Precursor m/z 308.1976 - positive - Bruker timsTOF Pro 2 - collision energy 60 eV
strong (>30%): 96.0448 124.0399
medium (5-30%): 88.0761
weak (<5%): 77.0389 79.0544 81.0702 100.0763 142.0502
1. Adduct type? [M+H]+
2. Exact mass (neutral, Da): 307.1896
3. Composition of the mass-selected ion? C16H26N3O3+
4. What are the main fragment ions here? 124.0399 C6H6NO2+, 96.0448 C5H6NO+, 88.0761 C4H10NO+, 81.0702 C6H9+, 79.0544 C6H7+
5. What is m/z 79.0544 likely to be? C6H7+
6. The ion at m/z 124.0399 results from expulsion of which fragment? C10H20N2O
7. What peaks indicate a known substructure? 100.0763 = methylene-morpholinium
8. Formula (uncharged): C16H25N3O3
9. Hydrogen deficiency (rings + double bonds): 6
10. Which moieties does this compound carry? amide, tertiary amine, piperidine, morpholine
11. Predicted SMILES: CCc1nc(C(=O)N2CCC(C)(N3CCOCC3)CC2)co1
12. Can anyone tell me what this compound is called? 4-[1-(2-ethyl-1,3-oxazole-4-carbonyl)-4-methylpiperidin-4-yl]morpholine
